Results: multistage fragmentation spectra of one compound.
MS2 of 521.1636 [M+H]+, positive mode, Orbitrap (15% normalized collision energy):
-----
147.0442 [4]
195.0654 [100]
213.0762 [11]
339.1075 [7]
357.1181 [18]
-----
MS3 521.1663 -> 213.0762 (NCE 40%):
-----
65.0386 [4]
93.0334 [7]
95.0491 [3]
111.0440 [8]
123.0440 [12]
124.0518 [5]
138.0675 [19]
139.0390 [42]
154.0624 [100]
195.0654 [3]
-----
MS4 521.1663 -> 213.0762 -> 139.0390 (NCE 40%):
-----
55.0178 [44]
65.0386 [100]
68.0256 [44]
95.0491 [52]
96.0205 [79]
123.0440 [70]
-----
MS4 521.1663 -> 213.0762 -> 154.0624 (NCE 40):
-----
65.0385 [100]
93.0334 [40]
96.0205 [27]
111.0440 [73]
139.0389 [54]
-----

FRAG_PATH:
C25H29O12+ -(C15H16O7)-> C10H13O5+ -(C2H3O2)-> C8H10O3+
FORMULA: C25H28O12
CLASS: Tannins / Hydrolyzable tannins
SMILES: COc1cc(C(=O)OCC2OC(Oc3ccccc3C=CC(=O)O)C(O)C(O)C2O)cc(OC)c1OC
